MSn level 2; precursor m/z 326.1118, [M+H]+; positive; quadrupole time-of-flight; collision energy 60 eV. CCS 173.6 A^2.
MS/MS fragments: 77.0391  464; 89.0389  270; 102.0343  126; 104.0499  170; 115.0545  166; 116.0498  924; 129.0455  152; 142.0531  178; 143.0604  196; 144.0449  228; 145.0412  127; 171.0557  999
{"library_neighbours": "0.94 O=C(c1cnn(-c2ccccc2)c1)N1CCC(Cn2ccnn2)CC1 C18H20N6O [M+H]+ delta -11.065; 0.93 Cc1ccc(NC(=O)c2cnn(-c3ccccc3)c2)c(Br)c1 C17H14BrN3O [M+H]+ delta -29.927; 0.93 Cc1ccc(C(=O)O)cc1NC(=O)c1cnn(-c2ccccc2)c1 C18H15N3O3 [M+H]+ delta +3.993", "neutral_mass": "325.1038", "candidate_formulas": "C15H14F3N3O2 (+2.2 ppm), C13H25ClNO2PS (+4.0 ppm), C7H18F3N5O4S (+4.2 ppm), C15H17F2N3OS (-4.7 ppm); 59 CHNOPSFCl formulas within 10 ppm", "formula": "C15H14F3N3O2", "rdbe": "9", "smiles": "O=C(c1cnn(-c2ccccc2)c1)N1CCC(O)(C(F)(F)F)C1"}
